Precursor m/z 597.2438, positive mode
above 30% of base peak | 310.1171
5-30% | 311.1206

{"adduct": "[2M+Na]+", "formula": "C15H17N3O3", "fragments": "310.1171 C15H17N3NaO3+", "rdbe": "9", "instrument": "Bruker timsTOF Pro 2", "collision_energy": "20/40/60 eV combined", "ccs": "253.5"}
